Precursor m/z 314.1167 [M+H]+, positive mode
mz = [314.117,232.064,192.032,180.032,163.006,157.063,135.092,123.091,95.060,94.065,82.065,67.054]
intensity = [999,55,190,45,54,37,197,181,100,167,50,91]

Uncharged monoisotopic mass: 313.1094
What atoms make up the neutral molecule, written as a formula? C16H16ClN5
Peak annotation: 232.064 C12H11ClN3+, 192.032 C9H7ClN3+, 180.032 C8H7ClN3+, 163.006 C8H4ClN2+, 135.092 C8H11N2+, 123.091 C7H11N2+, 95.060 C5H7N2+, 94.065 C6H8N+
Neutral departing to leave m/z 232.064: C4H6N2
Structure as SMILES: Cc1nccn1CC1CN(c2ncnc3ccc(Cl)cc23)C1
Which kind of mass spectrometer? Orbitrap ID-X, MSn scans merged into one pseudo-MS2
Which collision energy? merged NCE 20/40/45/60
